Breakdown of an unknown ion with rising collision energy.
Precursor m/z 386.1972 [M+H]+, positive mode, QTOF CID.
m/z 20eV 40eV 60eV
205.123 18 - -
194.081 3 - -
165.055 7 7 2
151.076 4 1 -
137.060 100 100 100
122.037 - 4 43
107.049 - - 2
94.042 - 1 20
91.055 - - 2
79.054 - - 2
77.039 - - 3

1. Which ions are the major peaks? 205.123 C13H17O2+; 137.060 C8H9O2+; 122.037 C7H6O2+; 94.042 C6H6O+
2. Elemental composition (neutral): C22H27NO5
3. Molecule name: N-{[4-(cyclopentyloxy)-3-methoxyphenyl]methyl}-3,5-dimethoxybenzamide
4. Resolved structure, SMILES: COc1cc(OC)cc(C(=O)NCc2ccc(OC3CCCC3)c(OC)c2)c1
